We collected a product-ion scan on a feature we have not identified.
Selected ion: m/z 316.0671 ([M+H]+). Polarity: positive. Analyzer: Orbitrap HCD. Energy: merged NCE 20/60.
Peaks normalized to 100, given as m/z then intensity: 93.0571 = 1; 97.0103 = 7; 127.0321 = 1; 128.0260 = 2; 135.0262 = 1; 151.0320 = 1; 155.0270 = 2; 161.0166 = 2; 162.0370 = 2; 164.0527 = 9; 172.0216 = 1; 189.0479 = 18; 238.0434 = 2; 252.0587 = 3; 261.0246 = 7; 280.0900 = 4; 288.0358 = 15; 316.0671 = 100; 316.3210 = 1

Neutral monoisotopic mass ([M+H]+): 316.0671 - 1.0073 = 315.0598 Da
Formula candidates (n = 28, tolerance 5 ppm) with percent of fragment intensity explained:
C10H13ClF3N3O3 +0.2 ppm, 79%
C16H14ClN3S +0.4 ppm, 98%
C11H11F2N5O2S -1.0 ppm, 86%
C11H17ClF2NO3P -1.4 ppm, 76%
C12H15FN3O2PS -2.7 ppm, 93%
Flag: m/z 280.0900 has no C12H15FN3O2PS-derived formula; C16H14ClN3S gives C16H14N3S+.
Final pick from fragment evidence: C16H14ClN3S, at +0.4 ppm, RDBE 11.
Main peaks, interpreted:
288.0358 C14H11ClN3S+, loss of ethylene (C2H4)
280.0900 C16H14N3S+, loss of hydrogen chloride (ClH)
189.0479 C10H9N2S+, loss of C6H6ClN
Assign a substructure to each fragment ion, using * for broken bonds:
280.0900 *c1cccc(Nc2ncnc3sc4c(c23)CCCC4)c1
189.0479 *c1ncnc2sc3c(c12)CCCC3
Best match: Clc1cccc(Nc2ncnc3sc4c(c23)CCCC4)c1 [C16H14ClN3S]
